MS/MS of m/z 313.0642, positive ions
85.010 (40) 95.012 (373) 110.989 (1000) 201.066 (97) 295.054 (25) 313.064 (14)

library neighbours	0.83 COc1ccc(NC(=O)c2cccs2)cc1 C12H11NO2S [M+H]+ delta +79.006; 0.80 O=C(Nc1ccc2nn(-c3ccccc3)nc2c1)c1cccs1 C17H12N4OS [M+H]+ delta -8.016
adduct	[M+H]+
formula	C16H12N2O3S
smiles	o1cccc1C(=O)Nc1ccc(NC(=O)c2cccs2)cc1
instrument	Orbitrap ID-X
collision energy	45% (normalized)
